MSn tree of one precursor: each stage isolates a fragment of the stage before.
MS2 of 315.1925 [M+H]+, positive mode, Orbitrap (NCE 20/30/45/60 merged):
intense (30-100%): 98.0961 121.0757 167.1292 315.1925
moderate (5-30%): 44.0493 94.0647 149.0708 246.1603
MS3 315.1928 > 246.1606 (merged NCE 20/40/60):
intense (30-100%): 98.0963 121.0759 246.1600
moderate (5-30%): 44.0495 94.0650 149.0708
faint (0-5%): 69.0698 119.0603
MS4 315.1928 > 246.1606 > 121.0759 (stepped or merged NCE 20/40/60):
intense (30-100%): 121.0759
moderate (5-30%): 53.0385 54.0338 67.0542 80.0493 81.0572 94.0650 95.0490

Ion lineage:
C16H23N6O+ -(C2H3N3)-> C14H20N3O+ -(C7H11NO)-> C7H9N2+
Formula: C16H22N6O
Smiles: O=C(C1CCc2cn[nH]c2C1)N1CCCC(Cn2ccnn2)C1
